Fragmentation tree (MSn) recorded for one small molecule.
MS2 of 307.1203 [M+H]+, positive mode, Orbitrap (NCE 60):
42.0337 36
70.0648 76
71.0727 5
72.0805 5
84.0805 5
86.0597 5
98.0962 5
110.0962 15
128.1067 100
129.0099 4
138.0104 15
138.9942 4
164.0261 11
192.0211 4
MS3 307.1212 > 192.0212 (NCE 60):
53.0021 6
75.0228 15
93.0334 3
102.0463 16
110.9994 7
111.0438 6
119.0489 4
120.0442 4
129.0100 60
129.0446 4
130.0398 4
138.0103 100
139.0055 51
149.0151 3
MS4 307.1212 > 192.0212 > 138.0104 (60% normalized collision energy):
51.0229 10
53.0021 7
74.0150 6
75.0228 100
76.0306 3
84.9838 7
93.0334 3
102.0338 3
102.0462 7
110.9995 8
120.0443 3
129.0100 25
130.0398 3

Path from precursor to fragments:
C16H20ClN2O2+ -(C6H13NO)-> C10H7ClNO+
formula	C16H19ClN2O2
smiles	CC1CN(Cc2cc(-c3ccc(Cl)cc3)no2)C(C)CO1
